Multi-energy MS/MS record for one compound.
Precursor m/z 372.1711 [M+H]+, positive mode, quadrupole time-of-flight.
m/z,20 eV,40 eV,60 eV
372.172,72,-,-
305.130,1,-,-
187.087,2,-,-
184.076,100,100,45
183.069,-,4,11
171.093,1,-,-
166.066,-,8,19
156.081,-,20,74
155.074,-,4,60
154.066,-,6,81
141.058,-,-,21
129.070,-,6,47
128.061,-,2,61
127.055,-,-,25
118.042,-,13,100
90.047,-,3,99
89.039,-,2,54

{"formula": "C23H21N3O2", "smiles": "C(c1ccc(C(=O)N2CCC3(C2)C(=O)Nc2ccccc23)cc1)n1cccc1"}
